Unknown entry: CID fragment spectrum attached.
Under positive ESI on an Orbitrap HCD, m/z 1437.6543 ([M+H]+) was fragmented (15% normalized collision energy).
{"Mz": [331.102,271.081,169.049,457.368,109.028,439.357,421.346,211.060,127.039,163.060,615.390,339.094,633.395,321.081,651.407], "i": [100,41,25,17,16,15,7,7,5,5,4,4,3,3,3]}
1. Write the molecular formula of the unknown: C67H104O33
2. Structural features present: carboxylic acid; ester; alcohol; glycoside
3. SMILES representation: CC12CCC3(C)C(=CCC4C5(C)CCC(OC6OC(C(=O)O)C(O)C(O)C6OC6OC(CO)C(O)C(O)C6OC6OC(CO)C(O)C(O)C6O)C(C)(CO)C5CCC43C)C1CC(C)(C)C(O)C2OC1OCC(O)C(OC2OC(COC(C)=O)C(OC(C)=O)C(OC(C)=O)C2OC(C)=O)C1O
4. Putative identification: soyasaponin Ab
5. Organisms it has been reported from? Glycine max
